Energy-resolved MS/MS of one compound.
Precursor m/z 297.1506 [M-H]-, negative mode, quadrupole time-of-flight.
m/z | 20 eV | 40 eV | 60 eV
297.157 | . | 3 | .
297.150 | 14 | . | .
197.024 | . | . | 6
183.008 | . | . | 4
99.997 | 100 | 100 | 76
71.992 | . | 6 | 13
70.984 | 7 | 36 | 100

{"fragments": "99.997 C2H2N3S-", "formula": "C12H22N6OS", "name": "3-(1,2,3-thiadiazol-5-yl)-1-[2-(3,3,4-trimethylpiperazin-1-yl)ethyl]urea", "smiles": "CN1CCN(CCNC(=O)Nc2cnns2)CC1(C)C"}
